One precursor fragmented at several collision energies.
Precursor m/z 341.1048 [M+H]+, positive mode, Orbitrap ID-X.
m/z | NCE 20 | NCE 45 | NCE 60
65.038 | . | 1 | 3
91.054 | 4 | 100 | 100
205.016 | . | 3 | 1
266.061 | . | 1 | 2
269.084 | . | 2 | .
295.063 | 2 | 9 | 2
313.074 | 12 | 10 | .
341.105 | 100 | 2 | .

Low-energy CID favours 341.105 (C19H18ClN2O2+), whereas high-energy CID favours 91.054 (C7H7+).
{"fragments": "313.074 C17H14ClN2O2+, 91.054 C7H7+", "formula": "C19H17ClN2O2", "smiles": "CCOC(=O)c1cnc2c(Cl)cccc2c1NCc1ccccc1"}
